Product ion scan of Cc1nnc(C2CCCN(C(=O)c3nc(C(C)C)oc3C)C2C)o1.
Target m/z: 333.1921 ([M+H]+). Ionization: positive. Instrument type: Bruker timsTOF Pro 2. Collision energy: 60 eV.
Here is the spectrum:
# s (30-100%)
82.0660 [C5H8N+], 110.0245 [C5H4NO2+], 110.0610 [C6H8NO+], 124.0765 [C7H10NO+], 152.0717 [C8H10NO2+]
# m (5-30%)
96.0816 [C6H10N+], 139.0877 [C7H11N2O+], 165.1035 [C9H13N2O+]
